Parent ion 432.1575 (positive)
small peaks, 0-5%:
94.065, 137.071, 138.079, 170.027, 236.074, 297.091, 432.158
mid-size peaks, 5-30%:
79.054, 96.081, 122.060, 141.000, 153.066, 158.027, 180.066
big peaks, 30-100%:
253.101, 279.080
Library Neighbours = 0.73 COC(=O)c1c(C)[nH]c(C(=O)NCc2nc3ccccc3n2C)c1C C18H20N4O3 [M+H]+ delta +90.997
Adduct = [M+H]+
Formula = C21H25N3O5S
Fragments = 253.101 C12H17N2O2S+, 180.066 C9H10NO3+, 79.054 C6H7+
Smiles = C12CC(CN1C(=O)Nc1cc(OC)cc(OC)c1)C(NS(=O)(=O)c1ccccc1)C2
Instrument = Orbitrap ID-X
Collision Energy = NCE 30%
